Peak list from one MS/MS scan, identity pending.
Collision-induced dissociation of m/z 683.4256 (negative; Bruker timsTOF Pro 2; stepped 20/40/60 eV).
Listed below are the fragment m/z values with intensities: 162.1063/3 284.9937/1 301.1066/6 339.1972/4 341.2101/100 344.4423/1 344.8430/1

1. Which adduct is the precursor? [2M-H]-
2. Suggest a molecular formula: C18H26N6O
3. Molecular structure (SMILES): C1CC1C1CN(C(=O)c2ccnn2CC(C)C)CC1c1nc(C)n[nH]1
